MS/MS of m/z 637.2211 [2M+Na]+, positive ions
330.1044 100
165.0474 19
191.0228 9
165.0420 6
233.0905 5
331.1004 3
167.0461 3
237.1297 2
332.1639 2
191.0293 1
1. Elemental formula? C15H18FN3OS
2. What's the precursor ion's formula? C30H36F2N6NaO2S2+
3. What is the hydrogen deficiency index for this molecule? 8
4. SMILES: Cc1csc(C(C)NC(=O)NC(C)c2ccc(F)cc2)n1
5. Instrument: Bruker timsTOF Pro 2
6. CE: 60 eV
7. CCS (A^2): 241.4
